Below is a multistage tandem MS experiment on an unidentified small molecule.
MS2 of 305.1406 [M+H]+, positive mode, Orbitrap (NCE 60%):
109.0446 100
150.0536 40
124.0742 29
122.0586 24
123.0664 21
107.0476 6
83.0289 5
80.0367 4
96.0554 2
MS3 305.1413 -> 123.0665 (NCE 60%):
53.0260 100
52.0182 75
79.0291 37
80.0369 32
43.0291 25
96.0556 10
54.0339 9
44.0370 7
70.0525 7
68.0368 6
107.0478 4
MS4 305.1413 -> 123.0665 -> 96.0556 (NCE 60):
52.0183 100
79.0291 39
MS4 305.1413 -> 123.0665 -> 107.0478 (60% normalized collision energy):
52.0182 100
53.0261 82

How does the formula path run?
C15H18FN4O2+ -(C10H11FO2)-> C5H7N4+ -(CHN)-> C4H6N3+
C15H18FN4O2+ -(C10H11FO2)-> C5H7N4+ -(H2N)-> C5H5N3+
formula	C15H17FN4O2
smiles	c1(F)ccc(CNc2ccc(NC(=O)OCC)c(N)n2)cc1
name	Flupirtine
